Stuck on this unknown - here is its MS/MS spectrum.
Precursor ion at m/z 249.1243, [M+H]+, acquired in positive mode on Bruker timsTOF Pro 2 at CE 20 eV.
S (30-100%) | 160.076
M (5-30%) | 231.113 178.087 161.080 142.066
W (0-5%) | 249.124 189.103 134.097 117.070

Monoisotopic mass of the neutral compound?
248.1161
Which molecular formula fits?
C13H16N2O3
Degree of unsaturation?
7
Enter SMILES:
O=C(O)CCNC(=O)N1CCc2ccccc2C1
